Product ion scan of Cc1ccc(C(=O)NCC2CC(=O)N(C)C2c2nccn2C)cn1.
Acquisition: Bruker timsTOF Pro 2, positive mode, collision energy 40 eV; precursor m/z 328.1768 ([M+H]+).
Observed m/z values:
82.066  8% = C5H8N+ | 83.061  21% = C4H7N2+ | 110.061  100% = C6H8NO+ | 120.045  19% = C7H6NO+ | 121.077  11% = C7H9N2+ | 133.077  10% = C8H9N2+ | 149.072  25% = C8H9N2O+ | 180.114  7% = C9H14N3O+
